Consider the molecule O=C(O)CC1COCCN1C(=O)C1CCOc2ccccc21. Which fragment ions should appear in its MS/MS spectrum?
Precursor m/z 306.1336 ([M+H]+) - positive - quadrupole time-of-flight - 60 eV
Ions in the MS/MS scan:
strong (>30%): 105.071 [C8H9+] 133.066 [C9H9O+]
medium (5-30%): 77.039 [C6H5+] 79.055 [C6H7+] 86.061 [C4H8NO+] 103.055 [C8H7+]
weak (<5%): 115.055 [C9H7+]
CCS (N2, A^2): 164.5
